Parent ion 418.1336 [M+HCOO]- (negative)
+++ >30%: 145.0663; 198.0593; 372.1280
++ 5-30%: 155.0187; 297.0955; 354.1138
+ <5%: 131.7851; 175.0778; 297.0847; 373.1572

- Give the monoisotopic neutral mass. 373.1348
- Assigned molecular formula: C20H23NO4S
- Which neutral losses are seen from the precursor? CH2O2 (formic acid from the adduct) to 372.1280
- Identify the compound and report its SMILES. CN(Cc1ccc(S(C)(=O)=O)cc1)C(=O)C1(O)CCc2ccccc2C1
- Which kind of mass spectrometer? Bruker timsTOF Pro 2
- Collision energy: 20 eV
- CCS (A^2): 211.5
